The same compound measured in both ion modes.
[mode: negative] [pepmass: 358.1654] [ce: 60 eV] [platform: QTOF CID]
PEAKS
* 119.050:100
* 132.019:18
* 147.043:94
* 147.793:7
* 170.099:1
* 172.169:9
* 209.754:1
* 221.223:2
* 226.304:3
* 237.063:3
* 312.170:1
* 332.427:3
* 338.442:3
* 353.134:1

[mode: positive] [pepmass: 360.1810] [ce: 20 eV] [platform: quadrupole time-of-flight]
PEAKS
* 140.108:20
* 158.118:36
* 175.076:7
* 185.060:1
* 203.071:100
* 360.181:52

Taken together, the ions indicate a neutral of 359.1727 from 358.1654 as [M-H]-, 359.1737 from 360.1810 as [M+H]+.
{"formula": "C20H25NO5", "fragments": "from the [M+H]+ precursor, 203.071 C12H11O3+; 175.076 C11H11O2+; 158.118 C8H16NO2+; 140.108 C8H14NO+", "smiles": "O=C(O)CCC1CCCCN1C(=O)C1CC1c1ccc2c(c1)OCCO2"}
